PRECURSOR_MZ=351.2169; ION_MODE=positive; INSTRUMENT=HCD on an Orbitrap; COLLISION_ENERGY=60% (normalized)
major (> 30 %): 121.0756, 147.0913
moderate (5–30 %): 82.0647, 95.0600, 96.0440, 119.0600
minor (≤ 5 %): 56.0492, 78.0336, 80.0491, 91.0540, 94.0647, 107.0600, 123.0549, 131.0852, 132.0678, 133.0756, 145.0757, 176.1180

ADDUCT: [M+H]+
NEUTRAL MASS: 350.2107
FRAGMENTS: 147.0913 C9H11N2+, 121.0756 C7H9N2+, 82.0647 C5H8N+
FORMULA: C21H26N4O
GROUPS: amide; tertiary amine; aniline nitrogen; benzene ring; pyridine; piperazine
SMILES: O=C(CN1CCN(c2ccccn2)CC1)N1CC(Cc2ccccc2)C1
